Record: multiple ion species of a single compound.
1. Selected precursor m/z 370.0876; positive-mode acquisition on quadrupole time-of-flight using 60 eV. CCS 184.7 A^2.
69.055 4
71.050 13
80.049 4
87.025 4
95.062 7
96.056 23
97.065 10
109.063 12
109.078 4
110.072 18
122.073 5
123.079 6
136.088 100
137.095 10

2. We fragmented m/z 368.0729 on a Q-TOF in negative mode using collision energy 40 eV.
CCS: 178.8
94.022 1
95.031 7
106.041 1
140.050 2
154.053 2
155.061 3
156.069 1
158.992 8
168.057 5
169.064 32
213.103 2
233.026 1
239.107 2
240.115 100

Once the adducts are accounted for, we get 369.0803 from 370.0876 as [M+H]+, 369.0802 from 368.0729 as [M-H]-.
{"formula": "C15H16FN3O5S", "fragments": "from the [M+H]+ precursor, 110.072 C5H8N3+; 96.056 C4H6N3+; 71.050 C4H7O+", "smiles": "Cc1c(NS(=O)(=O)c2ccc(C(=O)O)cc2F)cnn1C1CCOC1", "name": "3-fluoro-4-{[5-methyl-1-(oxolan-3-yl)-1H-pyrazol-4-yl]sulfamoyl}benzoic acid"}
